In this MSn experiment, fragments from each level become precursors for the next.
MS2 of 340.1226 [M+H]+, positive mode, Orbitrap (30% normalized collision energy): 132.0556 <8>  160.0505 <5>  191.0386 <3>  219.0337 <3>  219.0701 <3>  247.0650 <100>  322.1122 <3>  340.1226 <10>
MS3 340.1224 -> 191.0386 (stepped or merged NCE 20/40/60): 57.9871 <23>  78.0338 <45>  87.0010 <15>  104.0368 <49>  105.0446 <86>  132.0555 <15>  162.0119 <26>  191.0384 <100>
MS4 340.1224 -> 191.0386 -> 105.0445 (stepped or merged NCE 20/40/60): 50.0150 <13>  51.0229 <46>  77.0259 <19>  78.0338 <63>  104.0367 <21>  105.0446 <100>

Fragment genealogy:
C17H18N5OS+ -(C9H11NO)-> C8H7N4S+
- Give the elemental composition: C17H17N5OS
- Identify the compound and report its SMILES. CCn1c(SCC(=O)Nc2ccccc2)nnc1-c1cccnc1
